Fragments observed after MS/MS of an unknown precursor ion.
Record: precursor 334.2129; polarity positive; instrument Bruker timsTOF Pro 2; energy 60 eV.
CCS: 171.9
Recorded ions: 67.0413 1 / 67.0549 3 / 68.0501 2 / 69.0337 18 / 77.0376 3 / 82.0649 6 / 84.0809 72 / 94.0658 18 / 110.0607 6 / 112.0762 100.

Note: [M+H]+ assumed; M = 334.2129 - 1.0073 = 333.2056 Da.
formula_candidates=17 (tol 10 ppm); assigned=C18H27N3O3; error=+1.1 ppm; rdbe=7
Breaking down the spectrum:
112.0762 C6H10NO+, loss of C12H18N2O2
110.0607 C6H8NO+, loss of C12H20N2O2
94.0658 C6H8N+, loss of C12H20N2O3
84.0809 C5H10N+, loss of C13H18N2O3; tetrahydropyridinium (piperidine type)
82.0649 C5H8N+, loss of C13H20N2O3
69.0337 C4H5O+, loss of C14H23N3O2
67.0549 C5H7+, loss of C13H21N3O3
Matched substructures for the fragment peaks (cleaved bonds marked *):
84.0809 *C1CCN(*)CC1
82.0649 *C1CCN(*)CC1
69.0337 *C(=O)C1CC1
The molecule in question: 1-cyclopropanecarbonyl-N-[2-(dimethylamino)-2-(furan-2-yl)ethyl]piperidine-4-carboxamide (C18H27N3O3), SMILES CN(C)C(CNC(=O)C1CCN(C(=O)C2CC2)CC1)c1ccco1.
